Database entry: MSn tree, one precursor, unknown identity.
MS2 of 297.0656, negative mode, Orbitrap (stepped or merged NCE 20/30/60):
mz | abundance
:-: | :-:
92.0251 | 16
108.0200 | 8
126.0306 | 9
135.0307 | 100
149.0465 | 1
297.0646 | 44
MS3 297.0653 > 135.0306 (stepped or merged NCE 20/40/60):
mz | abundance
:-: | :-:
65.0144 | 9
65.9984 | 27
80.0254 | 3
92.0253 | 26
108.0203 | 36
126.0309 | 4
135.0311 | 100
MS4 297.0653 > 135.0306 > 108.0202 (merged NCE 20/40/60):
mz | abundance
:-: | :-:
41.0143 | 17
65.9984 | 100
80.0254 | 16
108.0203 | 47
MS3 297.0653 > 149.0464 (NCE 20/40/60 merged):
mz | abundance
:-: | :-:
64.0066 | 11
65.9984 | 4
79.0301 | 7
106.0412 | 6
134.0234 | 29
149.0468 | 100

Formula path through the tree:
C11H13N4O4S- -(C6H10O3S)-> C5H3N4O- -(CHN)-> C4H2N3O-
C11H13N4O4S- -(C5H8O3S)-> C6H5N4O-
1. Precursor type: [M-H]-
2. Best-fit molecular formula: C11H14N4O4S
3. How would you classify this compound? Nucleosides, nucleotides, and analogues > 5-deoxyribonucleosides > 5-deoxy-5-thionucleosides
4. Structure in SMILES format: CSCC1OC(n2cnc3c(=O)nc[nH]c32)C(O)C1O
5. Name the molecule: 5'-Methylthioinosine
